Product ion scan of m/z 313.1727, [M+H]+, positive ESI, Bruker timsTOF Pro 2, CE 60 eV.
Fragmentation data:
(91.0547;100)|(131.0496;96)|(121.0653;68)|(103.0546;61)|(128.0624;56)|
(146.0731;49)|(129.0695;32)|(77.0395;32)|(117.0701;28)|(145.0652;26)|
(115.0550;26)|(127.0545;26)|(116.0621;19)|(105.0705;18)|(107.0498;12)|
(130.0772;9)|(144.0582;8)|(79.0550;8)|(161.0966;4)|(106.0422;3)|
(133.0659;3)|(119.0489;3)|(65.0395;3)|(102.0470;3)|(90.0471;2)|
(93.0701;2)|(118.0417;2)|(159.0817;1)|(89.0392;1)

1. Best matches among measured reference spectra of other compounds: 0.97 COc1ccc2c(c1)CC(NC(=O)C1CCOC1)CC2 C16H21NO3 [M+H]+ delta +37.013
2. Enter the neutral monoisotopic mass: 312.1649
3. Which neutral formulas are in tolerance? C9H22F2N8S (-0.6 ppm), C16H22F2N2O2 (+1.6 ppm), C14H27F2O3P (-3.7 ppm), C13H26F2N2O2S (-9.2 ppm), C14H21F5N2 (+9.4 ppm); 26 CHNOPSFCl formulas within 10 ppm
4. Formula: C16H22F2N2O2
5. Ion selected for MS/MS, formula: C16H23F2N2O2+
6. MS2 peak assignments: 131.0496 C9H7O+; 121.0653 C8H9O+; 91.0547 C7H7+
7. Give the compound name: N-(2,2-difluoroethyl)-2-{methyl[(1r,3r)-3-(3-methoxyphenyl)cyclobutyl]amino}acetamide
8. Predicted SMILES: c1ccc(OC)cc1C1CC(N(C)CC(=O)NCC(F)F)C1
